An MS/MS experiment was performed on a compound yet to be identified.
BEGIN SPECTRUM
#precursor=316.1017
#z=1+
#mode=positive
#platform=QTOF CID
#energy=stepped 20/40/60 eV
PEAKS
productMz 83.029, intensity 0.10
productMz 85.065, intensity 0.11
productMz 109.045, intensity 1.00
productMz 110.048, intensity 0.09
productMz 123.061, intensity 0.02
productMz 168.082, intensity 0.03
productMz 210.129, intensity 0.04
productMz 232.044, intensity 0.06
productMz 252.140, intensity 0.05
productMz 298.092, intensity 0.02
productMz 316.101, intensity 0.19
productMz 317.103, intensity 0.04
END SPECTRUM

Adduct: [M+H]+
Neutral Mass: 315.0941
Precursor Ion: C14H19FNO4S+
Fragments: 232.044 C9H11FNO3S+; 109.045 C7H6F+; 85.065 C5H9O+
Diagnostic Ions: 109.045 = fluorobenzyl
Formula: C14H18FNO4S
Rdbe: 6
Groups: amide; benzene ring; aryl fluoride
Smiles: O=C(CS(=O)(=O)Cc1cccc(F)c1)NCC1CCCO1
